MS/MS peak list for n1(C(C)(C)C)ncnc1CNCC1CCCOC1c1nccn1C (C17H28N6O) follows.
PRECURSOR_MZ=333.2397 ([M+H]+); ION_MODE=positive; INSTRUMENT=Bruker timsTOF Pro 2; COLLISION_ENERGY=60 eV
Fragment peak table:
over 30%: 95.0607 [C5H7N2+] 121.0762 [C7H9N2+] 122.0841 [C7H10N2+] 149.1077 [C9H13N2+] 167.1185 [C9H15N2O+] 179.1184 [C10H15N2O+]. 5 to 30%: 82.0400 [C3H4N3+] 83.0603 [C4H7N2+] 98.0607 [C5H8NO+] 107.0606 [C6H7N2+] 111.0558 [C5H7N2O+] 111.0669 [C4H7N4+] 120.0684 [C7H8N2+] 126.0919 [C7H12NO+] 133.0764 [C8H9N2+] 134.0835 [C8H10N2+] 137.0713 [C7H9N2O+] 147.0923 [C9H11N2+] 165.1025 [C9H13N2O+].
CCS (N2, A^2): 181.0
